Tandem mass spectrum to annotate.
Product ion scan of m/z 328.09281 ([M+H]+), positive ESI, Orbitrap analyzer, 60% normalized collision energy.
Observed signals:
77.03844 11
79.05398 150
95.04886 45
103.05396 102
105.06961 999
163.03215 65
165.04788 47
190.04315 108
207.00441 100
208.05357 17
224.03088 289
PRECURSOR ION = C17H18N3S2+
FORMULA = C17H17N3S2
SMILES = Nc1nc(SCCc2ccccc2)nc2sc3c(c12)CCC3
